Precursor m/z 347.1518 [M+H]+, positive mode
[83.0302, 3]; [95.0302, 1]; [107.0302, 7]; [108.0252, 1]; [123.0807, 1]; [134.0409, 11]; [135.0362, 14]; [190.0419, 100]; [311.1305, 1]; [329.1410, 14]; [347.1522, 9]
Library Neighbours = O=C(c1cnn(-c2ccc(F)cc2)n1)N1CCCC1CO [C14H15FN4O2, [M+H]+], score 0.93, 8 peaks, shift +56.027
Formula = C17H19FN4O3
Precursor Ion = C17H20FN4O3+
Groups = carboxylic acid; amide; benzene ring; piperidine; aryl fluoride
Smiles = O=C(O)CCC1CCCCN1C(=O)c1cnn(-c2ccc(F)cc2)n1
Instrument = Bruker timsTOF Pro 2
Collision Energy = stepped 20/40/60 eV
Ccs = 256.8
